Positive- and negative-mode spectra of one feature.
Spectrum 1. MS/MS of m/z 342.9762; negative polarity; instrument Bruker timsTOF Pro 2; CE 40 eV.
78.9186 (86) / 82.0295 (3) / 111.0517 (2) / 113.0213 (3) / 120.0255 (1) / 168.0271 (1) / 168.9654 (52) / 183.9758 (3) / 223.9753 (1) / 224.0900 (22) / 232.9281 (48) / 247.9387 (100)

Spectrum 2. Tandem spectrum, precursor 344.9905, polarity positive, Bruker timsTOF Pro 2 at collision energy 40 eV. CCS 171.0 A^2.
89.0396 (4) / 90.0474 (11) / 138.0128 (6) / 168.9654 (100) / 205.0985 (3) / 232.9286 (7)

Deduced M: 343.9835 from 342.9762 as [M-H]-; 343.9832 from 344.9905 as [M+H]+.
What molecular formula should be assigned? C12H13BrN2O3S. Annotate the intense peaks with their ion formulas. from the [M+H]+ precursor, 232.9286 C7H6BrO2S+; 168.9654 C7H6Br+; 138.0128 C7H6OS+; 90.0474 C7H6+; 89.0396 C7H5+. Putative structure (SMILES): C#CCNC(=O)CNS(=O)(=O)c1ccc(Br)cc1C.
